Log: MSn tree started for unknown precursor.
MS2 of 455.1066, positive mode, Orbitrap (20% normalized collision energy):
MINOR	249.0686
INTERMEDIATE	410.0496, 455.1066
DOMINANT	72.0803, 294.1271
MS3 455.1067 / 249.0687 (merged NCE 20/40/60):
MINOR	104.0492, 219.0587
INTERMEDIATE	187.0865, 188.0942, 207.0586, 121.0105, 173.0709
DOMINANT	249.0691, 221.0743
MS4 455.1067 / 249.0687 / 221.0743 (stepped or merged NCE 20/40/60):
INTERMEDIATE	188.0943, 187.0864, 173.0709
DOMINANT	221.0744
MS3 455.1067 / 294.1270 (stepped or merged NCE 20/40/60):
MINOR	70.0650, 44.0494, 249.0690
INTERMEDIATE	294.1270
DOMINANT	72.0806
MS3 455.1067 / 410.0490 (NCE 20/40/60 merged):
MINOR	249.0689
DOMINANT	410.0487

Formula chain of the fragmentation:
C20H25Cl2N4O2S+, minus C8H12Cl2N2 gives C12H13N2O2S+, minus CO gives C11H13N2OS+
C20H25Cl2N4O2S+, minus C6H5Cl2N gives C14H20N3O2S+
C20H25Cl2N4O2S+, minus C2H7N gives C18H18Cl2N3O2S+
adduct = [M+H]+
formula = C20H24Cl2N4O2S
smiles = CN(C)CCn1c2c(c(SCC(=O)Nc3ccc(Cl)c(Cl)c3)nc1=O)CCCC2
